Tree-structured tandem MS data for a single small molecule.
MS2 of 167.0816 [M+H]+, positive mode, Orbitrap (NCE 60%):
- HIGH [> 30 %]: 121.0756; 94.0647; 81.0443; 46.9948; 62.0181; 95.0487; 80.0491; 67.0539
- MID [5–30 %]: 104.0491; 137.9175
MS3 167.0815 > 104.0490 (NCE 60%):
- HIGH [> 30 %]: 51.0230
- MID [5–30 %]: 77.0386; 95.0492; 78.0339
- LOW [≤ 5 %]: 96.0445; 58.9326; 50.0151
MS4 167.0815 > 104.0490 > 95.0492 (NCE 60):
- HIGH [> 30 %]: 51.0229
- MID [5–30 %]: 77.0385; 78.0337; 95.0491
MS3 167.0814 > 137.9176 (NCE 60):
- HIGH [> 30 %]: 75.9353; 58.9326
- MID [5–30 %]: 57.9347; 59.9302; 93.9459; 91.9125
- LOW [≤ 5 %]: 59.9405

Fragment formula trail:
C8H11N2O2+ -(CH5NO2)-> C7H6N+
formula	C8H10N2O2
smiles	O=C(O)C1CCc2[nH]ncc2C1
